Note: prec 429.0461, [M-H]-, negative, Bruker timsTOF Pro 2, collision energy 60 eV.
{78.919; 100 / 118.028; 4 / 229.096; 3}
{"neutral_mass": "430.0528", "formula": "C20H19BrN2O4", "diagnostic_ions": "78.919 = bromide", "smiles": "O=C(Nc1cccc(C(=O)N2CCC(C(=O)O)CC2)c1)c1cccc(Br)c1"}
